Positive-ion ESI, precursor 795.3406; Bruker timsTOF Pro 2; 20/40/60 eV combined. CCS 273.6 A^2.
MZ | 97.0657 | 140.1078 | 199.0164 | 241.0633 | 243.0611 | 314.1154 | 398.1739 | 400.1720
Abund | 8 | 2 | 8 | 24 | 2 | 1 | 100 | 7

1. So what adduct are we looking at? [2M+H]+
2. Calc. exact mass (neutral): 397.1656
3. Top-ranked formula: C20H28ClNO5
4. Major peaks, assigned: 398.1739 C20H29ClNO5+, 241.0633 C12H14ClO3+, 199.0164 C9H8ClO3+
5. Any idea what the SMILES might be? CCCOc1c(Cl)cc(C(=O)N2CCOC3(CCCOC3)C2)cc1OCC
